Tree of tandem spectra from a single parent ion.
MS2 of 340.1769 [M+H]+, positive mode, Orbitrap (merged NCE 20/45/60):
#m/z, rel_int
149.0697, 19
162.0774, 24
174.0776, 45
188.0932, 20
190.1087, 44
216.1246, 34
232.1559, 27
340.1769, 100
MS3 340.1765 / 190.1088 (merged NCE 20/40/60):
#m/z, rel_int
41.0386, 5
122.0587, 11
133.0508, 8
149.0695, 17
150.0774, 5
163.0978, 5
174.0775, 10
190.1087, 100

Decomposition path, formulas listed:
C18H22N5O2+, minus C9H10O2 gives C9H12N5+
What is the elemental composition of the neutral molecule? C18H21N5O2. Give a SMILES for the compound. CCCN(CC1COc2ccccc2O1)c1ncnc2c1ncn2C.
